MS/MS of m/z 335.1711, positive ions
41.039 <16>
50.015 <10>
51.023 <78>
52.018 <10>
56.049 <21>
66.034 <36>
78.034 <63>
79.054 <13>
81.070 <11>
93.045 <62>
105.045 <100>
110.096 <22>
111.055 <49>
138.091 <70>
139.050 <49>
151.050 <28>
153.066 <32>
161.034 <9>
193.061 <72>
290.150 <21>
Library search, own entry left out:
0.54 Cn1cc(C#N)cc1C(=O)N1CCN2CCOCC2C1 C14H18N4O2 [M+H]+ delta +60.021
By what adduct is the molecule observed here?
[M+H]+
Which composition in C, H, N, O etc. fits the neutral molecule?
C16H22N4O4
Assign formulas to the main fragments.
193.061 C9H9N2O3+, 138.091 C8H12NO+, 105.045 C6H5N2+, 93.045 C5H5N2+, 78.034 C5H4N+
Structure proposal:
COC(=O)c1cccc(NC(=O)CNC2(C(N)=O)CCCCC2)n1
Which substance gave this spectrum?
methyl 6-{2-[(1-carbamoylcyclohexyl)amino]acetamido}pyridine-2-carboxylate
Which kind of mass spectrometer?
Orbitrap ID-X, MSn scans merged into one pseudo-MS2
Which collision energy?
stepped or merged NCE 20/30/40/60
